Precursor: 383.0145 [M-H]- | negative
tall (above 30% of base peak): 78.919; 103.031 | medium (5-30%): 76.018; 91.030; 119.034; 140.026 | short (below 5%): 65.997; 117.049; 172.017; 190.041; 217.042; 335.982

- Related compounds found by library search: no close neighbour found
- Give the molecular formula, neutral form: C17H13BrN4O2
- Can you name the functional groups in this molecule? amide, lactam, nitrile, benzene ring, pyridine, piperazine, aryl bromide
- Please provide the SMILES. N#Cc1ccc(C(=O)N2CCNC(=O)C2c2ccc(Br)cc2)nc1
- Instrument: Bruker timsTOF Pro 2
- CE: 60 eV
- Collision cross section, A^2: 175.8
